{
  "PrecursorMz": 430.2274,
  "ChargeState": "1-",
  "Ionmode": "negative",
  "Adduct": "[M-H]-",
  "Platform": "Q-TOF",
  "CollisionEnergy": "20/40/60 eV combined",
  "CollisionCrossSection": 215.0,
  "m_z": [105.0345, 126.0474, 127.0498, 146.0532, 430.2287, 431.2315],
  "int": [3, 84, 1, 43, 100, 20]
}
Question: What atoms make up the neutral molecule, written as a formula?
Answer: C19H31F2N5O4
Question: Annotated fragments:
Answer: 146.0532 C5H6F2N3-; 126.0474 C5H5FN3-
Question: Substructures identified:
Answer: methoxy, urea, carbamate, piperidine, pyrazole
Question: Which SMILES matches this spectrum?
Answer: COCC1(CNC(=O)Nc2cn(C)nc2C(F)F)CCN(C(=O)OC(C)(C)C)CC1
